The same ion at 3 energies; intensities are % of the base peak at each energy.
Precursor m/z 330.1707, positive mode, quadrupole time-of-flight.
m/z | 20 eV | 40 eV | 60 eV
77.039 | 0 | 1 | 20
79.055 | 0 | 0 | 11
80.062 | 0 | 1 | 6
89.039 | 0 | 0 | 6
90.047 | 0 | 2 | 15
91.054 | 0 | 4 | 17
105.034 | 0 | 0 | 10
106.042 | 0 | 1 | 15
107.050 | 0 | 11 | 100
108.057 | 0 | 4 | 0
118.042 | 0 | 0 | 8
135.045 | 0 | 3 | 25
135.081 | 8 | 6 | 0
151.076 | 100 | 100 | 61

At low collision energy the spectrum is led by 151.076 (C9H11O2+); at high energy, 107.050 (C7H7O+) takes over.
{"adduct": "[M+H]+", "formula": "C19H23NO4", "smiles": "c1ccc(OC(CC)C(=O)NCc2ccc(OC)c(OC)c2)cc1"}
